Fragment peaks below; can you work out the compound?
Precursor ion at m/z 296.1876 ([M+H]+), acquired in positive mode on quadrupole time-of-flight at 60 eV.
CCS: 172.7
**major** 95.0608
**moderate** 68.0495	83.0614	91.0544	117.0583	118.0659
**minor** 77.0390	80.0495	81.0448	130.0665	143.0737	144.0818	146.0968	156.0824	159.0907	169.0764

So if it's [M+H]+, the molecule itself is 296.1876 - 1.0073 = 295.1803 Da.
Formula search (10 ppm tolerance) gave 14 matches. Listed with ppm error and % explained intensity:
C14H22FN5O -1.7 ppm, 99%
C17H21N5 +2.1 ppm, 100%
C16H26ClN3 -4.1 ppm, 91%
C16H25NO4 +6.7 ppm, 35%
C14H25N5S -9.3 ppm, 97%
Formula C17H21N5 matches the most product ion signal (+2.1 ppm, 10 rings plus double bonds).
Product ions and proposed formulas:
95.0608 C5H7N2+, loss of C12H15N3
91.0544 C7H7+, loss of C10H15N5
83.0614 C4H7N2+, loss of C13H15N3
80.0495 C5H6N+, loss of C12H16N4
The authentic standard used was 5-ethyl-N-[(1-methyl-1H-imidazol-4-yl)methyl]-1-(2-methylphenyl)-1H-pyrazol-4-amine, C17H21N5, SMILES CCc1c(NCc2cn(C)cn2)cnn1-c1ccccc1C.
Positional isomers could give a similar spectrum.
